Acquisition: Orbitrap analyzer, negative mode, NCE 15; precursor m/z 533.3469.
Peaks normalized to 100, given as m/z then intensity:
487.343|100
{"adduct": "[M+HCOO]-", "formula": "C30H48O5", "groups": "carboxylic acid, alcohol", "smiles": "CC1C23CCC4C(C)(CCC5(C)C6CC(C)(C(=O)O)CCC6(C)CCC45C)C2CC(O)C1(O)OC3", "name": "Orthosphenic acid", "reported_from": "Tripterygium wilfordii, Salacia chinensis, Orthosphenia mexicana, Tripterygium regelii"}
